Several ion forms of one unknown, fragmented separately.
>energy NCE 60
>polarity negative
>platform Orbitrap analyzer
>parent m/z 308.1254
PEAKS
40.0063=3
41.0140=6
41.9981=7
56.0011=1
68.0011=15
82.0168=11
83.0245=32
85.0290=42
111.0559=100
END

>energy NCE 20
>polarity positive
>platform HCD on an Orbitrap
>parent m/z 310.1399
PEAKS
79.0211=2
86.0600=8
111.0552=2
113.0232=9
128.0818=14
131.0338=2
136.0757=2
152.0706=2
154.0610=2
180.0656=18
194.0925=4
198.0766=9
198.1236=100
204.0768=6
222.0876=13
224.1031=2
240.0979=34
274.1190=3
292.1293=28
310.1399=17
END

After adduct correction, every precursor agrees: 309.1327 from 308.1254 as [M-H]-; 309.1326 from 310.1399 as [M+H]+.
Q: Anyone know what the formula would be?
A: C14H19N3O5
Q: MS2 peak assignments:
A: from the [M+H]+ precursor, 292.1293 C14H18N3O4+, 240.0979 C10H14N3O4+, 198.1236 C9H16N3O2+, 180.0656 C9H10NO3+, 128.0818 C5H10N3O+
Q: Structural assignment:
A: CC(C)c1nc(C2CN(C(=O)C3(C(=O)O)CC3)CCO2)no1
